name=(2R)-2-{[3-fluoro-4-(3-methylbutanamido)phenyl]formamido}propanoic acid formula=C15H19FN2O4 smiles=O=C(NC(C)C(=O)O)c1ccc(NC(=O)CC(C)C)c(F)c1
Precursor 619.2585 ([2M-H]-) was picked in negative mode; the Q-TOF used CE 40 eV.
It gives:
mz,intensity,formula
309.1259,100,C15H18FN2O4-
245.1300,3,C14H17N2O2-
194.0986,8,C11H13FNO-
174.0920,7,C11H12NO-
Ion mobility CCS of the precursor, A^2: 250.0
